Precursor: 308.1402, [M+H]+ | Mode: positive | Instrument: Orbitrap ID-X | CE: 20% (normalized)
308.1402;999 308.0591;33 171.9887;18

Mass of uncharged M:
307.1332
Write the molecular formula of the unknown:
C15H18FN3O3
What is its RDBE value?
8
